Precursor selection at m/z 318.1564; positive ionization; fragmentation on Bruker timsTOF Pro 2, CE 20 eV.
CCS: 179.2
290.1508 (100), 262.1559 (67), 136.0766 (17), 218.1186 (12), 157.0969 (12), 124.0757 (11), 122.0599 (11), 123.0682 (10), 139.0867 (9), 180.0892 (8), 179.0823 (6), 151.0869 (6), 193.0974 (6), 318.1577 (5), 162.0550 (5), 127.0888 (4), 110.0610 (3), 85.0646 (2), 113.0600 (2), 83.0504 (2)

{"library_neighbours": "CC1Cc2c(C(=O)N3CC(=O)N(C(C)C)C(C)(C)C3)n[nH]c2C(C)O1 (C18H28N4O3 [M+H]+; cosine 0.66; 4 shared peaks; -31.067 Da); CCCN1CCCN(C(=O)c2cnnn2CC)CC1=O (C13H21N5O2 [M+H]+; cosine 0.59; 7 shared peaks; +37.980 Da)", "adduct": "[M+H]+", "candidate_formulas": "C15H19N5O3 (+1.1 ppm), C9H21F2N5O5 (-6.2 ppm), C10H25F2N5S2 (-8.9 ppm); 31 CHNOPSFCl formulas within 10 ppm", "formula": "C15H19N5O3", "precursor_ion": "C15H20N5O3+", "fragments": "180.0892 C7H10N5O+, 162.0550 C9H8NO2+, 136.0766 C8H10NO+, 124.0757 C7H10NO+, 123.0682 C5H7N4+, 122.0599 C7H8NO+, 110.0610 C6H8NO+", "smiles": "COc1ccc(NC(=O)Cn2nnnc2C2CCOCC2)cc1"}
